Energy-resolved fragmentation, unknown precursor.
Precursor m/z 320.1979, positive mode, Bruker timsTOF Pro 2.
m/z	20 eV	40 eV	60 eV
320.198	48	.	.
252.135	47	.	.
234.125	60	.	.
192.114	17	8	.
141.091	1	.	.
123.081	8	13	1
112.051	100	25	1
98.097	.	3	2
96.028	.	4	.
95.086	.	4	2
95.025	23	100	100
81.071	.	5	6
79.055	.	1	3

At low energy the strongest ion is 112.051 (C4H6N3O+), but at high energy 95.025 (C4H3N2O+) outgrows it.
Precursor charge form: [M+H]+. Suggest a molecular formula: C17H25N3O3. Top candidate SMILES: O=C(O)CC1(NC(=O)c2ccnn2C2CCCC2)CCCCC1. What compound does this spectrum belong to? 2-[1-(1-cyclopentyl-1H-pyrazole-5-amido)cyclohexyl]acetic acid.
